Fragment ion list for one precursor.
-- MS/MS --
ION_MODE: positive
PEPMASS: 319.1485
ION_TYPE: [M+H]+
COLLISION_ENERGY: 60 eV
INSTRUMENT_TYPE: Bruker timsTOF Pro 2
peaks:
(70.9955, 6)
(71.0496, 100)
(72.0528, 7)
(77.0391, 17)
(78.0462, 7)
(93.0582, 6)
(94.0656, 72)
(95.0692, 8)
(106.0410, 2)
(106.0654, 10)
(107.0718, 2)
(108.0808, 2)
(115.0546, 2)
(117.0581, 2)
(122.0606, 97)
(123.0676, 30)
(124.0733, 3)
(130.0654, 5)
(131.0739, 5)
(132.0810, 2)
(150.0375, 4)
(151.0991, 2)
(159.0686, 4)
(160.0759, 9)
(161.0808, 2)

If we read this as [M+H]+, the neutral should be 319.1485 - 1.0073 = 318.1412 Da.
Elemental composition C17H22N2O2S (+3.2 ppm, RDBE 8), picked from 47 formulas within 10 ppm.
Taking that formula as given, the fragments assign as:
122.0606 C7H8NO+, loss of C10H15NOS
106.0654 C7H8N+, loss of C10H15NO2S
94.0656 C6H8N+, loss of C11H15NO2S
77.0391 C6H5+, loss of C11H18N2O2S; phenyl
71.0496 C4H7O+, loss of C13H16N2OS
Suggested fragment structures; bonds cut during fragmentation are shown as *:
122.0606 *Nc1ccc(C)cc1O*
106.0654 *Nc1ccc(C)cc1*
71.0496 *C1CCCO1
Conclusion: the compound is CCOc1cc(C)ccc1NCc1csc(C2CCCO2)n1, formula C17H22N2O2S.
